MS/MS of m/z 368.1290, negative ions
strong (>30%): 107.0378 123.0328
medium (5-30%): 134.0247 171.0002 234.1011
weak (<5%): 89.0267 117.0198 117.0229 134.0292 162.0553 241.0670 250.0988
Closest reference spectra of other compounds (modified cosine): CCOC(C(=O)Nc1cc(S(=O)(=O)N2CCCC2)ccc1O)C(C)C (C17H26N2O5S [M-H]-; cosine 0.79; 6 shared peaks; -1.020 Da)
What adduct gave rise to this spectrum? [M-H]-
Candidate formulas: C16H23N3O5S (+1.2 ppm), C18H20N5O2P (+2.2 ppm), C9H17F6N7O2 (+4.0 ppm), C12H19N9O3S (+8.5 ppm), C15H22F3NO6 (-9.9 ppm); 87 CHNOPSFCl formulas within 10 ppm
Formula: C16H23N3O5S
Exercise: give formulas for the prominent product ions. 134.0247 C7H4NO2-, 117.0229 C7H3NO-, 107.0378 C6H5NO-
Please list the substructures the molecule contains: amide; phenol; tertiary amine; sulfonamide; benzene ring; morpholine; pyrrolidine
Library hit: N-[2-hydroxy-5-(pyrrolidine-1-sulfonyl)phenyl]-4-methylmorpholine-2-carboxamide
Compound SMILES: CN1CCOC(C(=O)Nc2cc(S(=O)(=O)N3CCCC3)ccc2O)C1
Which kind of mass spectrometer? Bruker timsTOF Pro 2
Energy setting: 60 eV
Collision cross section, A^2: 192.9
